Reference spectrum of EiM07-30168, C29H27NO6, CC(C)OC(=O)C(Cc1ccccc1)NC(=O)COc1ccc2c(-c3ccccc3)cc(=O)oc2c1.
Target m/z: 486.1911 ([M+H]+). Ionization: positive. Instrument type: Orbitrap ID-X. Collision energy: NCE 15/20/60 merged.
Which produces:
132.081	100	C9H10N+
444.144	63	C26H22NO6+
105.070	50	C8H9+
120.081	41	C8H10N+
398.139	40	C25H20NO4+
165.070	32
221.060	23	C15H9O2+
223.076	18	C15H11O2+
117.057	17	C8H7N+
251.070	16	C16H11O3+
130.065	13	C9H8N+
239.070	13	C15H11O3+
